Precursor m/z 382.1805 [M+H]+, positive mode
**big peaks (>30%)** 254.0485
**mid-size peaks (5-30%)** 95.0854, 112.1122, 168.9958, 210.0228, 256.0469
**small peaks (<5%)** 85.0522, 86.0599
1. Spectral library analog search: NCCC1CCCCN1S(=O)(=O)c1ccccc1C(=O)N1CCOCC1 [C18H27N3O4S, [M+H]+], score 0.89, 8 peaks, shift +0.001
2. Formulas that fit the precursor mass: C11H27N9O2S2 (+0.8 ppm), C18H27N3O4S (+2.6 ppm), C16H27N7S2 (-9.7 ppm); 71 CHNOPSFCl formulas within 10 ppm
3. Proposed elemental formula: C18H27N3O4S
4. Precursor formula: C18H28N3O4S+
5. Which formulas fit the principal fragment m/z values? 254.0485 C11H12NO4S+, 210.0228 C9H8NO3S+, 168.9958 C7H5O3S+, 112.1122 C7H14N+, 95.0854 C7H11+
6. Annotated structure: CC1(C)CN(S(=O)(=O)c2ccccc2C(=O)N2CCOCC2)CCC1N
7. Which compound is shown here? 3,3-dimethyl-1-[2-(morpholine-4-carbonyl)benzenesulfonyl]piperidin-4-amine
8. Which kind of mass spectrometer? Bruker timsTOF Pro 2
9. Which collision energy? 40 eV
10. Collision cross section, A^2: 183.9
